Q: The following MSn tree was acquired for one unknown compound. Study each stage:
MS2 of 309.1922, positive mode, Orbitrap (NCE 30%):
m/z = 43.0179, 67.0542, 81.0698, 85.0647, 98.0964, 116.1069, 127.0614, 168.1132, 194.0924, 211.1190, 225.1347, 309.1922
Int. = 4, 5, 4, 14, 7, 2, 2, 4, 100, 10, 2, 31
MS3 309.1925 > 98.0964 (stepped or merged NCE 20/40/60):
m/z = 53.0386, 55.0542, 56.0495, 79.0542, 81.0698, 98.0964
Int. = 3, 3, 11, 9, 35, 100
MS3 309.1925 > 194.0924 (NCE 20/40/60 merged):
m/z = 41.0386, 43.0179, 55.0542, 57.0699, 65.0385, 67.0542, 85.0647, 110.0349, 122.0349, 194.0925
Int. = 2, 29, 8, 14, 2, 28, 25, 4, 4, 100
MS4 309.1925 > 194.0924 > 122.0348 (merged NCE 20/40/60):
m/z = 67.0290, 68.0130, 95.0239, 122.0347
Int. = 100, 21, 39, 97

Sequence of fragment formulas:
C15H25N4O3+ -(C9H13N3O3)-> C6H12N+
C15H25N4O3+ -(C6H13NO)-> C9H12N3O2+ -(C4H8O)-> C5H4N3O+
{"adduct": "[M+H]+", "formula": "C15H24N4O3", "smiles": "O=C(Nc1cnn(CC2CCCO2)c1)NC1CCC(O)CC1"}
